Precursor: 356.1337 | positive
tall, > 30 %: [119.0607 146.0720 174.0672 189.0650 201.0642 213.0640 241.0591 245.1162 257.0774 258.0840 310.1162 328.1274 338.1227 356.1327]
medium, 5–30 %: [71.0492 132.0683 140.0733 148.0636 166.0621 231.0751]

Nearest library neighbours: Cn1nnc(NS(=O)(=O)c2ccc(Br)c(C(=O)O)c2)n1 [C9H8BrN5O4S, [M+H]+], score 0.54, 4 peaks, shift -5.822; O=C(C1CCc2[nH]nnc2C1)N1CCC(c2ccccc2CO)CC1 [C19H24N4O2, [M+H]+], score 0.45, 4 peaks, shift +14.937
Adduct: [M+H]+
Best-fit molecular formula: C15H16F3N5O2
Detected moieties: amide; aniline nitrogen; benzene ring; trifluoromethyl
Inferred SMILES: O=C(Nc1ccccc1NCC(F)(F)F)c1cn(C2CCOC2)nn1
Instrument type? Bruker timsTOF Pro 2
Which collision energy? stepped 20/40/60 eV
CCS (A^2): 179.6
